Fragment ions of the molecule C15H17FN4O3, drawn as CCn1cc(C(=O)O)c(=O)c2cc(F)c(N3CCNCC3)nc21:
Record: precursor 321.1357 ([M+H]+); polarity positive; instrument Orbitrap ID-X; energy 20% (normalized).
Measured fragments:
**LOW, ≤ 5 %** 303.1257 [C15H16FN4O2+]
**MID, 5–30 %** 234.1034 [C12H13FN3O+], 257.1391 [C14H17N4O+]
**HIGH, > 30 %** 277.1456 [C14H18FN4O+], 321.1355 [C15H18FN4O3+]
